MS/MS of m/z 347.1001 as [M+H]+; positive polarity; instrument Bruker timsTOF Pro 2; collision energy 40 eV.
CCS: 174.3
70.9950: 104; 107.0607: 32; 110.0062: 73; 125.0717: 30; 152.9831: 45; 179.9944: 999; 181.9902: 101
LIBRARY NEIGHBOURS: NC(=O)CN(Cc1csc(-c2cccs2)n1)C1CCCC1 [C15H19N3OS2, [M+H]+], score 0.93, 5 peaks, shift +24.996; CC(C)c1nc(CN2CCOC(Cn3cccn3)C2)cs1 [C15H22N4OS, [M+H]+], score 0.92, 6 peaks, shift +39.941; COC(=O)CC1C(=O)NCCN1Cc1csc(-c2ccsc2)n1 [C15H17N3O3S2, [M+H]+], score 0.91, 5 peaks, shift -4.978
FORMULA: C16H18N4OS2
FRAGMENTS: 179.9944 C8H6NS2+; 110.0062 C5H4NS+; 107.0607 C6H7N2+
SMILES: c1csc(-c2nc(CN3CCOC(Cn4cccn4)C3)cs2)c1
